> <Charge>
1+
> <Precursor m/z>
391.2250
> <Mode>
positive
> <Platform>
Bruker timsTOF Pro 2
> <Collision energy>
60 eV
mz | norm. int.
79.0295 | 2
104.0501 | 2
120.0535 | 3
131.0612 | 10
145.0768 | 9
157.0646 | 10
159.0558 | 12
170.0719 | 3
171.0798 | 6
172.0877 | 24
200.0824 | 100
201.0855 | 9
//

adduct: [M+H]+
neutral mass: 390.2168
precursor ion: C22H27N6O+
fragments: 200.0824 C11H10N3O+, 172.0877 C10H10N3+, 145.0768 C9H9N2+, 131.0612 C8H7N2+
formula: C22H26N6O
rdbe: 13
smiles: Cc1cc(C(=O)NC2CCN(Cc3ccccn3)CC2)c(C)n1-c1cnccn1
